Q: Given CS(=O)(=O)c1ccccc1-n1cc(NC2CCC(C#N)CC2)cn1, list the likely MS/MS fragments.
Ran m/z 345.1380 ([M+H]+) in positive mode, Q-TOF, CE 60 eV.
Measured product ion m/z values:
79.0544 , 0.20
81.0705 , 0.34
104.0496 , 0.64
130.0524 , 0.20
131.0607 , 0.77
132.0680 , 1.00
158.0714 , 0.50
159.0780 , 0.27
Ion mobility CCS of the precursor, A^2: 184.7
